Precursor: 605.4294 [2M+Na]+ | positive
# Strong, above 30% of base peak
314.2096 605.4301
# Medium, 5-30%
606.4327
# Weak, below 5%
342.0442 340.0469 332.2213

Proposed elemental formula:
C18H29NO2
Major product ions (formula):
314.2096 C18H29NNaO2+
MS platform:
Bruker timsTOF Pro 2
Collision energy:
20 eV
Collision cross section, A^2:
258.9
